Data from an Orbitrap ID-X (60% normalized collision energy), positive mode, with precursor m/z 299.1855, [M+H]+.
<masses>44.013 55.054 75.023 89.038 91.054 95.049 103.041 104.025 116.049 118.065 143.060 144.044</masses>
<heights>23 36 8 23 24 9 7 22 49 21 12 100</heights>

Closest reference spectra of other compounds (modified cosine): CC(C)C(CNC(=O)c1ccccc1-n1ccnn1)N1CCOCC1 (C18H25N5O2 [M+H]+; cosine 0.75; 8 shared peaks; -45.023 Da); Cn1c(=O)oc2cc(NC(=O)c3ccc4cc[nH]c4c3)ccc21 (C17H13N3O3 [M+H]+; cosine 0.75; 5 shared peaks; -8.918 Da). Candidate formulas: C16H26O5 (+0.7 ppm), C14H28F2O2S (+1.4 ppm), C9H26N6O3S (-1.6 ppm), C17H22N4O (-3.8 ppm), C9H24ClFN8 (-4.8 ppm); 11 CHNOPSFCl formulas within 5 ppm. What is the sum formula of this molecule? C17H22N4O. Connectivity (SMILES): CCN(C(=O)c1ccc(-n2ccnn2)cc1)C1CCCCC1.
